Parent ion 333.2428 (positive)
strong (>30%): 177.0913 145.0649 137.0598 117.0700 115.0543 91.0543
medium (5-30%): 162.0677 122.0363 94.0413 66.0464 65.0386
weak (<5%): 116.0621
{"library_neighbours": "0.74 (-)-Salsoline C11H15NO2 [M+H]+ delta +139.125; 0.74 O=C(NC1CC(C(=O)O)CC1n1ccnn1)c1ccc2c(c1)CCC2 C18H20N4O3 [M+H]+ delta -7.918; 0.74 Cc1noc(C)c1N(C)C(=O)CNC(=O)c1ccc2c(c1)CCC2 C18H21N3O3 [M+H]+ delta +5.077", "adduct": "[M+H-H2O]+", "neutral_mass": "350.2457", "candidate_formulas": "C21H34O4 (+1.1 ppm), C22H30N4 (-2.7 ppm), C16H35ClN4O2 (+3.5 ppm); 10 CHNOPSFCl formulas within 5 ppm", "formula": "C21H34O4", "fragments": "177.0913 C11H13O2+; 145.0649 C10H9O+; 137.0598 C8H9O2+; 117.0700 C9H9+; 115.0543 C9H7+; 94.0413 C6H6O+; 91.0543 C7H7+; 66.0464 C5H6+", "diagnostic_ions": "91.0543 = benzyl/tropylium", "groups": "ketone; phenol; alcohol; methoxy; benzene ring; long alkyl chain", "smiles": "CCCCCCCCCC(O)CC(=O)CCc1ccc(O)c(OC)c1", "name": "10-Gingerol", "main_genus": "Zingiber", "instrument": "Orbitrap ID-X, MSn scans merged into one pseudo-MS2", "collision_energy": "stepped or merged NCE 15/20/40/60"}
